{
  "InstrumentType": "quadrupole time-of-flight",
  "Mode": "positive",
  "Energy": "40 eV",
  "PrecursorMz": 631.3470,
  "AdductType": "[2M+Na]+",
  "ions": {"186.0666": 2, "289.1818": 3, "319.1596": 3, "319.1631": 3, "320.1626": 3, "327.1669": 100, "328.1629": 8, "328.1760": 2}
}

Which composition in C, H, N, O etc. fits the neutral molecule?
C17H24N2O3
Rings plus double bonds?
7
